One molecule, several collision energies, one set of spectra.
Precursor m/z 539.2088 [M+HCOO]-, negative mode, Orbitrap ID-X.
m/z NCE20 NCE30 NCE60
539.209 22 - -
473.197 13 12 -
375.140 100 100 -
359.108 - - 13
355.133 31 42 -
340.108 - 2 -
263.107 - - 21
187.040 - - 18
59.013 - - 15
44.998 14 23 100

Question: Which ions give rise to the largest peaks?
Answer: 473.197 C26H30FO7-, 59.013 C2H3O2-, 44.998 CHO2-
Question: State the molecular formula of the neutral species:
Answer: C26H32F2O7
Question: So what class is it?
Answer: Pregnane steroids
Question: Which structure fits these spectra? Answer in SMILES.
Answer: CC(=O)OCC(=O)C12OC(C)(C)OC1CC1C3CC(F)C4=CC(=O)C=CC4(C)C3(F)C(O)CC12C
Question: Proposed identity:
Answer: fluocinonide
